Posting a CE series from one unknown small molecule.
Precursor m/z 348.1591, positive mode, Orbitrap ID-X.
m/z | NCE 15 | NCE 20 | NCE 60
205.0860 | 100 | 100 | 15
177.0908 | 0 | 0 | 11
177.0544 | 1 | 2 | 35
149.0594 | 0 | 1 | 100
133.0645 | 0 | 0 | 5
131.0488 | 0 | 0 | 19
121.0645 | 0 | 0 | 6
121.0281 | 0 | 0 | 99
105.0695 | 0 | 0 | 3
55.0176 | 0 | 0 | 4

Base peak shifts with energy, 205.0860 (C12H13O3+) first, then 149.0594 (C9H9O2+) at the top of the ramp.
{"adduct": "[M+H]+", "formula": "C22H21NO3", "smiles": "CCOc1ccc(C(=O)CCC(=O)Nc2cccc3ccccc23)cc1"}
